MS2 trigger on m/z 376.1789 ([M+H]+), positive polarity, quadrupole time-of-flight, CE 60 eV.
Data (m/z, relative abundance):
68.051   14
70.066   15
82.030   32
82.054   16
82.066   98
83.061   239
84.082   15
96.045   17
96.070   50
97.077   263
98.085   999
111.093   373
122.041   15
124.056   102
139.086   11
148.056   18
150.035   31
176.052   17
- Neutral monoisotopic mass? 375.1707
- Ion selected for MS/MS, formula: C18H23FN5O3+
- Determine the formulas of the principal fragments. 111.093 C6H11N2+, 98.085 C5H10N2+, 97.077 C5H9N2+
- What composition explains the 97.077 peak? C5H9N2+
- What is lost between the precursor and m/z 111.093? C12H12FN3O3
- Predicted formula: C18H22FN5O3
- DBE: 10
- Which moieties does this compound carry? amide; tertiary amine; benzene ring; piperazine; aryl fluoride
- Enter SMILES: Cc1cc(NC(=O)CN2CCN(CC(=O)Nc3ccc(F)cc3)CC2)on1
